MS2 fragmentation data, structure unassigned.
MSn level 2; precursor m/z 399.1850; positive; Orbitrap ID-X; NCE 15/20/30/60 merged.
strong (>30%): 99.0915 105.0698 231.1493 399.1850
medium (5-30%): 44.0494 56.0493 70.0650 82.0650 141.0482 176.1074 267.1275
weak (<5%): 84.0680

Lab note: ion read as [M+H]+, so M = 399.1850 - 1.0073 = 398.1777 Da.
50 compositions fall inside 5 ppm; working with C21H26N4O2S (+0.2 ppm; RDBE 11).
Fragments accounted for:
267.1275 C12H19N4OS+, loss of C9H8O
231.1493 C14H19N2O+, loss of C7H8N2OS
105.0698 C8H9+, loss of C13H18N4O2S
99.0915 C5H11N2+, loss of C16H16N2O2S
70.0650 C4H8N+, loss of C17H19N3O2S
Structural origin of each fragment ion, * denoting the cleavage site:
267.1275 *N1CCN(CC(=O)Nc2nc3c(s2)CCC3)CC1
231.1493 *CN1CCN(C(=O)Cc2ccc(C)cc2)CC1
105.0698 *Cc1ccc(C)cc1
99.0915 *CN1CCN(*)CC1
Verdict: Cc1ccc(CC(=O)N2CCN(CC(=O)Nc3nc4c(s3)CCC4)CC2)cc1 (formula C21H26N4O2S).
